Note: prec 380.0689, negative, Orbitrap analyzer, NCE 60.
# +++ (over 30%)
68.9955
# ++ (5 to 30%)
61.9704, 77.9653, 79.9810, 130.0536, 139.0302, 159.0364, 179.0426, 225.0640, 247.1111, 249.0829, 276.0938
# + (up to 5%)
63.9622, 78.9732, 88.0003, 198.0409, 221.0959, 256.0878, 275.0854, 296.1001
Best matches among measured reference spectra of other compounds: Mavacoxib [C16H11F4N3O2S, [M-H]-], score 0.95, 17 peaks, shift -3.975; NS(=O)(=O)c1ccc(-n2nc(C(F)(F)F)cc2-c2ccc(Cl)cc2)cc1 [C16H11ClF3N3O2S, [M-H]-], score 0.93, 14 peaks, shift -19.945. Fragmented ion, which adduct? [M-H]-. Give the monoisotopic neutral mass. 381.0759. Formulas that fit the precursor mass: C13H20ClN3O6S (+0.1 ppm), C17H14F3N3O2S (+0.8 ppm), C20H8FN7O (-3.3 ppm), C14H22Cl2N3O3P (-3.7 ppm); 79 CHNOPSFCl formulas within 5 ppm. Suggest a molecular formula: C17H14F3N3O2S. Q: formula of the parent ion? C17H13F3N3O2S-. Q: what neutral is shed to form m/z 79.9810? C17H11F3N2. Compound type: Organoheterocyclic compounds > Azoles > Pyrazoles. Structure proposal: Cc1ccc(-c2cc(C(F)(F)F)nn2-c2ccc(S(N)(=O)=O)cc2)cc1. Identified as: celecoxib.
